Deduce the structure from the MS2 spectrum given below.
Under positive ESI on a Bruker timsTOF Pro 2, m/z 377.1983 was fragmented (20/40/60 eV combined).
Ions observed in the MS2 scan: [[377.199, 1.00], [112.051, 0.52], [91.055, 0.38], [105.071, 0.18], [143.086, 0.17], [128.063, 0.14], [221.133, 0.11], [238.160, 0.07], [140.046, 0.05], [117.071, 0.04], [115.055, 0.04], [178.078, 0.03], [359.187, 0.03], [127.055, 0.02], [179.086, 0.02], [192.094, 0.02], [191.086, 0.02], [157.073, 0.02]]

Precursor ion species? [M+H]+. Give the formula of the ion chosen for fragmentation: C22H25N4O2+. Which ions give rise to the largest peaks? 238.160 C17H20N+; 221.133 C17H17+; 143.086 C11H11+; 140.046 C5H6N3O2+; 128.063 C10H8+; 112.051 C4H6N3O+; 105.071 C8H9+; 91.055 C7H7+. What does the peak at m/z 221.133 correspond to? C17H17+. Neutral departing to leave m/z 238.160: C5H5N3O2. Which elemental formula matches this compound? C22H24N4O2. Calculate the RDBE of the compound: 13. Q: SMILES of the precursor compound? CC1C(c2ccccc2)c2ccccc2CCN1C(=O)Cn1ncn(C)c1=O.
